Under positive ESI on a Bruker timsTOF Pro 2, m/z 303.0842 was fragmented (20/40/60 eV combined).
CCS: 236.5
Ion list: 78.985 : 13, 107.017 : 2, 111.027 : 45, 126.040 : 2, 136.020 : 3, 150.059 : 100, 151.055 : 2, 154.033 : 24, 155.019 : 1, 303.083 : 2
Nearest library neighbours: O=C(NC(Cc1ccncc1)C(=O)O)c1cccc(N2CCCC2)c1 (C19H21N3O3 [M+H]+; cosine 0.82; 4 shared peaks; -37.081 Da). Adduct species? [M+H]+. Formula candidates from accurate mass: C12H18N2O3S2 (+3.4 ppm), C8H14F3N4O3P (+4.5 ppm), C17H18OS2 (-9.9 ppm); 60 CHNOPSFCl formulas within 10 ppm. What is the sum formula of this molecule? C12H18N2O3S2. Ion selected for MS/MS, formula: C12H19N2O3S2+. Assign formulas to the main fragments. 154.033 C7H8NOS+, 150.059 C5H12NO2S+, 111.027 C6H7S+, 78.985 CH3O2S+. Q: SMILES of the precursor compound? CC1CS(=O)(=O)CCN1C(=O)NCCc1cccs1.
